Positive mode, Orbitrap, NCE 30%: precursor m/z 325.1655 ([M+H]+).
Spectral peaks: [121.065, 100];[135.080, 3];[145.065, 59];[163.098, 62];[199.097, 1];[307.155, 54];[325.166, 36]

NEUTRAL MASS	324.1586
CANDIDATE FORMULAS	C14H25FO7 (-0.6 ppm), C18H20N4O2 (-1.2 ppm), C10H22ClFN8O (-2.1 ppm); 19 CHNOPSFCl formulas within 5 ppm
FORMULA	C18H20N4O2
FRAGMENTS	163.098 C8H11N4+, 145.065 C10H9O+, 121.065 C8H9O+
GROUPS	amide; methoxy; benzene ring; pyridine
SMILES	CCc1nc2c(NC(=O)CCc3ccc(OC)cc3)cccn2n1
NAME	N-{2-ETHYL-[1,2,4]TRIAZOLO[1,5-A]PYRIDIN-8-YL}-3-(4-METHOXYPHENYL)PROPANAMIDE
